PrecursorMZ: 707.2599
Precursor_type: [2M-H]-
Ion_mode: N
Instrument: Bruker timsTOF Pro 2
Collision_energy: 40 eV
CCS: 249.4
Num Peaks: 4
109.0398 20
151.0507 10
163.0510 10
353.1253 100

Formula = C18H18N4O4
Fragments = 353.1253 C18H17N4O4-; 163.0510 C8H7N2O2-; 151.0507 C7H7N2O2-; 109.0398 C5H5N2O-
Smiles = COc1ccc(-c2noc(CCCC(=O)Nc3ccncc3O)n2)cc1
